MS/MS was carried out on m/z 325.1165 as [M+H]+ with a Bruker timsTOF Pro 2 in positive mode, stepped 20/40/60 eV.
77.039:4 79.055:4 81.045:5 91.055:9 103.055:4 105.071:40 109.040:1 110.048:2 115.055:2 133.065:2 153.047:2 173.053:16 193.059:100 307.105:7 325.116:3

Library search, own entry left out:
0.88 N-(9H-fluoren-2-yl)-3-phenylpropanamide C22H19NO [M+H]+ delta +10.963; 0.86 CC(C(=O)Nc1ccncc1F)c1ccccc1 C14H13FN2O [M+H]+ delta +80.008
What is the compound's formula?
C16H15F3N2O2
Substructure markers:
77.039 = phenyl
Which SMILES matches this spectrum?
O=C(CCc1ccccc1)Nc1cccn(CC(F)(F)F)c1=O
